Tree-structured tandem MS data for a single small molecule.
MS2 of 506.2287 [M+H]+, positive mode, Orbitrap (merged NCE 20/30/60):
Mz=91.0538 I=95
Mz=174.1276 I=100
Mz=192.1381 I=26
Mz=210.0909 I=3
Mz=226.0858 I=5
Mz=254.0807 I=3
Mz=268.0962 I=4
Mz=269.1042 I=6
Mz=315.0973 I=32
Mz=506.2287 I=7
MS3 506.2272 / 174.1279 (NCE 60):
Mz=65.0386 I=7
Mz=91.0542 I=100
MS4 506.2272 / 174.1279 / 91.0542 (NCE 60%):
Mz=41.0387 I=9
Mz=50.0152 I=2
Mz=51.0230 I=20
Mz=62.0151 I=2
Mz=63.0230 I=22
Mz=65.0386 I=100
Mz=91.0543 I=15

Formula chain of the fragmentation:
C28H32N3O6+, minus C16H16N2O6 gives C12H16N+, minus C5H9N gives C7H7+
Which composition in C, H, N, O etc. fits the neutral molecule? C28H31N3O6. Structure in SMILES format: COC(=O)C1=C(C)NC(C)=C(C(=O)OC2CCCN(Cc3ccccc3)C2)C1c1cccc([N+](=O)[O-])c1. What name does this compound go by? Benidipine.
